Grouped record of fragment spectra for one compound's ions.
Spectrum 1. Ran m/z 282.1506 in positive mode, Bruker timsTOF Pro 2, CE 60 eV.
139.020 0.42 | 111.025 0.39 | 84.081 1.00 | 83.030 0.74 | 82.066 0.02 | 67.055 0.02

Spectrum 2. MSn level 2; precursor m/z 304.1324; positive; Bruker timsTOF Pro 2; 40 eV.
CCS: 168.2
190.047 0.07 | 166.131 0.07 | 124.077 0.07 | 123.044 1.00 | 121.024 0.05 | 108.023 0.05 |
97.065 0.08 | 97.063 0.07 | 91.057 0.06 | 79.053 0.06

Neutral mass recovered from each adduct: 281.1433 from 282.1506 as [M+H]+, 281.1432 from 304.1324 as [M+Na]+.
- Determine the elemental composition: C15H20FNO3
- Write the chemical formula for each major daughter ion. from the [M+H]+ precursor, 139.020 C7H4FO2+; 111.025 C6H4FO+; 84.081 C5H10N+; 83.030 C5H4F+
- Canonical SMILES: CCCOC1CCCN(C(=O)c2cc(F)ccc2O)C1
